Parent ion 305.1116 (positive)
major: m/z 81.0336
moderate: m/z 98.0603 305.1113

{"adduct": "[M+H]+", "formula": "C13H15F3N2O3", "precursor_ion": "C13H16F3N2O3+", "groups": "amide; lactam; furan; trifluoromethyl", "smiles": "CN1C(=O)CCC1C(=O)N(Cc1ccco1)CC(F)(F)F", "instrument": "Bruker timsTOF Pro 2", "collision_energy": "20 eV", "ccs": "163.2"}
